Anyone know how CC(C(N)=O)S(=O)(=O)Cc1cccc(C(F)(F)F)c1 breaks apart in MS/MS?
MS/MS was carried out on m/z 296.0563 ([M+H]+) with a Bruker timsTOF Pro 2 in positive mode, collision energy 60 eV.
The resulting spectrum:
S, >30%: 109.045 / 159.042 | M, 5-30%: 83.029 / 99.023 / 119.029 / 139.036 | W, <5%: 90.046 / 147.034
CCS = 154.9
